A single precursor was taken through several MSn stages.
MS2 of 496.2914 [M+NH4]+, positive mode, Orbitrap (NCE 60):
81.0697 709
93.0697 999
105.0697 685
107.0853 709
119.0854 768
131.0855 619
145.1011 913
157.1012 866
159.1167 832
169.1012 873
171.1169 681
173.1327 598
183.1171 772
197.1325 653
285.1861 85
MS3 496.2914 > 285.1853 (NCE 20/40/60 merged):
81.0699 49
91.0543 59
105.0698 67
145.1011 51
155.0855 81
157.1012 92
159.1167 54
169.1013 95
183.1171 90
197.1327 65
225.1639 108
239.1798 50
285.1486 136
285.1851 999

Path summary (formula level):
C26H42NO8+ -(C7H17NO6)-> C19H25O2+
1. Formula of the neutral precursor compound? C26H38O8
2. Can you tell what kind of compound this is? Organoheterocyclic compounds / Naphthopyrans
3. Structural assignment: CC(=O)OC1C(OC(=O)C(C)C)C2(C)OC3(CCC2(C)C2CCCC4(CO4)C12C)COC(=O)C3
